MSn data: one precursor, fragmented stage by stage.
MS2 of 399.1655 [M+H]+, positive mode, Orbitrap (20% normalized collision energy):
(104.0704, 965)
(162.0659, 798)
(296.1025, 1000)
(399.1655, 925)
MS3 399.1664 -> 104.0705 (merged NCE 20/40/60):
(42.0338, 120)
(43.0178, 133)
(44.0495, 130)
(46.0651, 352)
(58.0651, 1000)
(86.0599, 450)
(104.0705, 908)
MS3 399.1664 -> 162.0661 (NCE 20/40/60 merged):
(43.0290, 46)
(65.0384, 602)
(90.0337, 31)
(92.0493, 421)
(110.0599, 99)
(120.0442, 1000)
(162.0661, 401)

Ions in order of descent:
C20H23N4O5+ -(C16H13N3O3)-> C4H10NO2+
C20H23N4O5+ -(C12H15NO4)-> C8H8N3O+
Formula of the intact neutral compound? C20H22N4O5
Any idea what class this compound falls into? Depsides and depsidones
Any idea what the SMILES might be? CN(C)C(=O)COC(=O)Cc1ccc(OC(=O)c2ccc(N=C(N)N)cc2)cc1
What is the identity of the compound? Camostat Mesilate
